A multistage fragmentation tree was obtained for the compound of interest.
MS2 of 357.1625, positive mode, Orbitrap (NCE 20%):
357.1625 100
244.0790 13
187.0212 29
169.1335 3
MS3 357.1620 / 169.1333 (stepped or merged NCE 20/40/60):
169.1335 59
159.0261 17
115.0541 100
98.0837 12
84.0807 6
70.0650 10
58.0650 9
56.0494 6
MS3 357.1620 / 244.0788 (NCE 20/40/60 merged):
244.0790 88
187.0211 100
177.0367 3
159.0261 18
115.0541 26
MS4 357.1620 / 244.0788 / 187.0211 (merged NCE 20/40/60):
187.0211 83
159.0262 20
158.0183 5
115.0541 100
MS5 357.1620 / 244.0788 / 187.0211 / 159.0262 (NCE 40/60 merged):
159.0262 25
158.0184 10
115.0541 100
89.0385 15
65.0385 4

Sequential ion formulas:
C20H25N2O2S+, minus C11H8OS gives C9H17N2O+
C20H25N2O2S+, minus C6H11NO gives C14H14NOS+, minus C3H7N gives C11H7OS+, minus CO gives C10H7S+
Adduct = [M+H]+
Formula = C20H24N2O2S
Smiles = O=C(c1ccc(-c2ccsc2)cc1)N1CCCN(C2CCOC2)CC1
Name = 1-(oxolan-3-yl)-4-[4-(thiophen-3-yl)benzoyl]-1,4-diazepane
